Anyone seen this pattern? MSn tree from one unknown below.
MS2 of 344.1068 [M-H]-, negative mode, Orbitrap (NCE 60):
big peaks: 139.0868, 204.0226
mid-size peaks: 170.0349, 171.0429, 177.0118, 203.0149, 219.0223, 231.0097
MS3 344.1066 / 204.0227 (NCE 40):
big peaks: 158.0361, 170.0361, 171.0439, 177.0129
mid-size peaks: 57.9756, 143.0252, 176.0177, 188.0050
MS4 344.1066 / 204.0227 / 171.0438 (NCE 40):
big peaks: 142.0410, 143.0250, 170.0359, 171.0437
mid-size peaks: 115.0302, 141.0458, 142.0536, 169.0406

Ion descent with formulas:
C17H18N3O3S-, minus C8H12O2 gives C9H6N3OS-, minus HS gives C9H5N3O-
Q: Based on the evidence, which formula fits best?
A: C17H19N3O3S
Q: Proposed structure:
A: CCC(CC)C(=O)Nc1nc(-c2ccc3c(c2)NC(=O)CO3)cs1
